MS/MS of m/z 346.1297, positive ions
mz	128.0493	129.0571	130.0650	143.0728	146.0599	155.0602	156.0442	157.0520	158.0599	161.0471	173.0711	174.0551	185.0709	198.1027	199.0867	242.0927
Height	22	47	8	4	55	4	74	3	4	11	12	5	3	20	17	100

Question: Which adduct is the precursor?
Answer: [M+H]+
Question: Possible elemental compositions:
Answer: C19H15N5O2 (-0.4 ppm), C16H19ClF3N3 (+1.3 ppm), C16H24FNO2S2 (-2.4 ppm); 32 CHNOPSFCl formulas within 5 ppm
Question: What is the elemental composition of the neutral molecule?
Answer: C19H15N5O2
Question: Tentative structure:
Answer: O=C(NCCn1nnc2ccccc2c1=O)c1ccc2ncccc2c1
Question: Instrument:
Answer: Orbitrap ID-X
Question: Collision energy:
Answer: NCE 60%
